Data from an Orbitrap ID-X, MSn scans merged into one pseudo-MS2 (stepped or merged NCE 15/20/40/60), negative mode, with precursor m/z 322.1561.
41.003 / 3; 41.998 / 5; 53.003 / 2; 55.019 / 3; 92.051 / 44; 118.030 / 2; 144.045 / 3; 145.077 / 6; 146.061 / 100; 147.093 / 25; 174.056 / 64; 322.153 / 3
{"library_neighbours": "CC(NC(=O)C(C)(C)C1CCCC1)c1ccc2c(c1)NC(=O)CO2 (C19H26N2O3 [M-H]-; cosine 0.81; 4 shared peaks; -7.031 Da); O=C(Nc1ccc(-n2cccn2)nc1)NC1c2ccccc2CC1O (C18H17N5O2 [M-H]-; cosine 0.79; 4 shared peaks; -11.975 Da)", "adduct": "[M-H]-", "formula": "C19H21N3O2", "fragments": "174.056 C10H8NO2-, 147.093 C9H11N2-, 146.061 C9H8NO-, 145.077 C9H9N2-, 92.051 C6H6N-", "diagnostic_ions": "41.998 = cyanate", "smiles": "CC(=NNC(=O)CCC(=O)Nc1ccccc1)c1ccc(C)cc1"}
